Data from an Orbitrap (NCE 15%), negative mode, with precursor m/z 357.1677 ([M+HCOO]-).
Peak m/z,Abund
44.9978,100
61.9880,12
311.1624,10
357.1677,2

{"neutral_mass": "312.1699", "candidate_formulas": "C16H20N6O (-1.2 ppm), C15H30ClFOS (+1.6 ppm), C13H29O6P (-2.2 ppm), C15H24N2O5 (+3.1 ppm), C13H29FN2OS2 (-3.3 ppm); 15 CHNOPSFCl formulas within 5 ppm", "formula": "C16H20N6O"}
